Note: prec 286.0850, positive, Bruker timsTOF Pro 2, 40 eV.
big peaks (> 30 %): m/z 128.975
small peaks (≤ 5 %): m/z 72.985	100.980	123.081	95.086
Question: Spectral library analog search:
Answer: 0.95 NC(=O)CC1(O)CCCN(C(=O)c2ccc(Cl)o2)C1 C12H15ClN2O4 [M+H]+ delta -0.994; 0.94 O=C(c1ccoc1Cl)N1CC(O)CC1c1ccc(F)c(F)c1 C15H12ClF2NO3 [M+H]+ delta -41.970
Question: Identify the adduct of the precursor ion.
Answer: [M+H]+
Question: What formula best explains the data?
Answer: C13H16ClNO4
Question: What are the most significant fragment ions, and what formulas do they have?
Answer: 128.975 C5H2ClO2+, 72.985 C3H2Cl+
Question: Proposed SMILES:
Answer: c1cc(C(=O)N2CCCCC2CCC(=O)O)oc1Cl
Question: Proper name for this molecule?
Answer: 3-[1-(5-chlorofuran-2-carbonyl)piperidin-2-yl]propanoic acid
